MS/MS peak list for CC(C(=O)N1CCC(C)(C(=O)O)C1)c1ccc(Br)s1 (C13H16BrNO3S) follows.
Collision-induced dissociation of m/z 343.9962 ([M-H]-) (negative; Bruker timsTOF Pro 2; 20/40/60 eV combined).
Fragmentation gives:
<78.918, 100> <Br->; <128.071, 75> <C6H10NO2->; <205.056, 3> <C11H11NOS->; <220.082, 5> <C12H14NOS->; <343.996, 59> <C13H15BrNO3S->
CCS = 176.1
